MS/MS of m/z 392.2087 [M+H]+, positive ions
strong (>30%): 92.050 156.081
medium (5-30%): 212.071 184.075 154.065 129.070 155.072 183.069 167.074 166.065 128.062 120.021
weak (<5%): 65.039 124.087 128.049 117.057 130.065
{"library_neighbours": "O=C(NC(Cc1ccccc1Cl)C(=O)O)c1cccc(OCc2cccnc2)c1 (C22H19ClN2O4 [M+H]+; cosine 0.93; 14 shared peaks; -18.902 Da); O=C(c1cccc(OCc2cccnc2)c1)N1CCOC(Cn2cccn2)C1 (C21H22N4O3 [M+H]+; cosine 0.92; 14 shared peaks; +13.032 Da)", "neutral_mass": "391.2008", "candidate_formulas": "C15H31F2NO8 (-0.9 ppm), C22H25N5O2 (+1.5 ppm), C14H29F4N5OS (-3.8 ppm), C17H33F4NS2 (+6.1 ppm), C16H30ClN5O4 (+7.1 ppm); 64 CHNOPSFCl formulas within 10 ppm", "formula": "C22H25N5O2", "smiles": "CCc1nc(C2CCN(C(=O)c3cccc(OCc4cccnc4)c3)CC2)n[nH]1", "instrument": "Bruker timsTOF Pro 2", "collision_energy": "60 eV", "ccs": "191.2"}
